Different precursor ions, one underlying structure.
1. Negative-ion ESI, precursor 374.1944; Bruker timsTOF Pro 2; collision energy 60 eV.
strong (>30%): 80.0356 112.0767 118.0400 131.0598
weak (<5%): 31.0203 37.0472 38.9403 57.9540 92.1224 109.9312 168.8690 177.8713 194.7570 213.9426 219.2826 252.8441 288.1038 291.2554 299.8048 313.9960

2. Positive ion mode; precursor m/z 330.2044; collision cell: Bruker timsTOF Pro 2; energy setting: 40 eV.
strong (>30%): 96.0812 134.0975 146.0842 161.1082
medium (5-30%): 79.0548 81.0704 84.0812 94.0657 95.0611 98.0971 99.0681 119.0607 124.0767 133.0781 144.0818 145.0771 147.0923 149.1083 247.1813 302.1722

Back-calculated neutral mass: 329.1962 from 374.1944 as [M+HCOO]-; 329.1971 from 330.2044 as [M+H]+.
Question: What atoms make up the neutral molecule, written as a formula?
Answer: C16H23N7O
Question: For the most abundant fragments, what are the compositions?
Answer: from the [M+H]+ precursor, 161.1082 C10H13N2+; 146.0842 C9H10N2+; 134.0975 C9H12N+; 124.0767 C7H10NO+; 96.0812 C6H10N+
Question: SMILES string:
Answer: n1nc2ccc(N3CC(CNC(=O)CC4CCC4)CC3C)nn2n1
Question: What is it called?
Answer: 2-cyclobutyl-N-[(5-methyl-1-{[1,2,3,4]tetrazolo[1,5-b]pyridazin-6-yl}pyrrolidin-3-yl)methyl]acetamide
